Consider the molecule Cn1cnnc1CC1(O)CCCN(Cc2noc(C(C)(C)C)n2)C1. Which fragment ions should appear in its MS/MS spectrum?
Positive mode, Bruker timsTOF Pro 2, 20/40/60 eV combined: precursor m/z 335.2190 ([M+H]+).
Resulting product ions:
98.072 / 31 (C4H8N3+) | 112.076 / 83 (C6H10NO+) | 148.087 / 10 (C8H10N3+) | 166.098 / 14 (C8H12N3O+) | 191.130 / 31 (C10H15N4+) |
209.140 / 69 (C10H17N4O+) | 234.160 / 24 (C13H20N3O+) | 335.220 / 100 (C16H27N6O2+)
